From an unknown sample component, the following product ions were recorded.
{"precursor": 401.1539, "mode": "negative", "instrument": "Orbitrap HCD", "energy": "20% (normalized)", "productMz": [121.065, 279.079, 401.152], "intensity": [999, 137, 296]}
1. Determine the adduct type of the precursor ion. [M-H]-
2. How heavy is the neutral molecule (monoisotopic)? 402.1613
3. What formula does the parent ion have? C21H25N2O4S-
4. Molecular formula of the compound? C21H26N2O4S
5. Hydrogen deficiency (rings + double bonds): 10
6. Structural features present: lactam; sulfonamide; benzene ring
7. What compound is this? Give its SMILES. CCc1ccc(OCCCNS(=O)(=O)c2ccc(C3CNC(=O)C3)cc2)cc1
